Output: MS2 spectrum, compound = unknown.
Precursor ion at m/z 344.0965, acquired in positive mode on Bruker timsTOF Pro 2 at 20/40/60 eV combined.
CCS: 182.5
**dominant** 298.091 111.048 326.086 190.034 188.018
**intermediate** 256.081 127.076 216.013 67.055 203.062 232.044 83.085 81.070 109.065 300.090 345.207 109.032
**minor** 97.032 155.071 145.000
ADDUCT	[M+H]+
PRECURSOR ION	C15H19FNO5S+
FRAGMENTS	326.086 C15H17FNO4S+; 298.091 C14H17FNO3S+; 256.081 C12H15FNO2S+; 216.013 C8H7FNO3S+; 190.034 C7H9FNO2S+; 188.018 C7H7FNO2S+; 127.076 C7H11O2+; 67.055 C5H7+
NEUTRAL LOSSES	H2O (water) to 326.086; CH2O2 (formic acid (or H2O + CO)) to 298.091
FORMULA	C15H18FNO5S
RDBE	7
SMILES	c1cc(F)c(NC(=O)CC2(C(=O)O)CCCC2)cc1S(C)(=O)=O
